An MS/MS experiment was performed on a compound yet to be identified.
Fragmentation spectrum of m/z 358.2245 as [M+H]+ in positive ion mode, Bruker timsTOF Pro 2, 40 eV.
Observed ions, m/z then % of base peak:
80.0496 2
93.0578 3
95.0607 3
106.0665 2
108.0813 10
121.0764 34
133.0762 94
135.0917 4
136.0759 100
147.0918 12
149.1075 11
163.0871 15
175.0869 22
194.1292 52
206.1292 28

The [M+H]+ assignment implies a neutral mass of 358.2245 - 1.0073 = 357.2172 Da.
Of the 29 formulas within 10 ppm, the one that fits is C19H27N5O2 (+2.1 ppm, RDBE 9).
Fragment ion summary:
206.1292 C11H16N3O+, loss of C8H12N2O
194.1292 C10H16N3O+, loss of C9H12N2O
175.0869 C10H11N2O+, loss of C9H17N3O
163.0871 C9H11N2O+, loss of C10H17N3O
136.0759 C8H10NO+, loss of C11H18N4O
133.0762 C8H9N2+, loss of C11H19N3O2
121.0764 C7H9N2+, loss of C12H19N3O2
Final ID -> CC(C)c1[nH]ccc1C(=O)NCC1CCC(=O)N(C)C1c1cnn(C)c1 | C19H27N5O2
